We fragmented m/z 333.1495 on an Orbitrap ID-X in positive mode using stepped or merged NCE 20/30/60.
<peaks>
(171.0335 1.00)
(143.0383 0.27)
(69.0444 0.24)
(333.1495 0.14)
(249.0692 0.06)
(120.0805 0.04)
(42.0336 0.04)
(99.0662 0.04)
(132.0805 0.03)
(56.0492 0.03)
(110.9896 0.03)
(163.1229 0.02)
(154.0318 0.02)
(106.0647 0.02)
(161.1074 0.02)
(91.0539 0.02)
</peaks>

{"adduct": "[M+H]+", "candidate_formulas": "C16H26Cl2N2O (0.0 ppm), C15H20N6OS (+0.9 ppm), C12H21FN6O2S (-2.6 ppm); 29 CHNOPSFCl formulas within 5 ppm", "formula": "C15H20N6OS", "smiles": "Cc1nnc(SCC(=O)N2CCN(c3ccccc3)CC2)n1N", "name": "2-[(4-amino-5-methyl-4H-1,2,4-triazol-3-yl)sulfanyl]-1-(4-phenylpiperazin-1-yl)ethanone"}
